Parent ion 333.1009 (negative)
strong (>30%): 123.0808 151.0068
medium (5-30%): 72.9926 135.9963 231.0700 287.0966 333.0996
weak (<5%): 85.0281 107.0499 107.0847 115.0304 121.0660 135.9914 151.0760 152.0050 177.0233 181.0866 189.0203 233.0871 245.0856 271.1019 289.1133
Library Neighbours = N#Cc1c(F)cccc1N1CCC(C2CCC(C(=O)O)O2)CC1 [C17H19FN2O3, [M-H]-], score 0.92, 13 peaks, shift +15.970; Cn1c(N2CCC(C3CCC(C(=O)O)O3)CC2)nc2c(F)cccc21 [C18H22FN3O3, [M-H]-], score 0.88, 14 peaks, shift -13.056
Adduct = [M-H]-
Neutral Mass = 334.1084
Formula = C17H19ClN2O3
Neutral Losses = CH2O2 (formic acid (or H2O + CO)) to 287.0966
Smiles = N#Cc1cc(Cl)ccc1N1CCC(C2CCC(C(=O)O)O2)CC1
Instrument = Bruker timsTOF Pro 2
Collision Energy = 40 eV
Ccs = 191.4
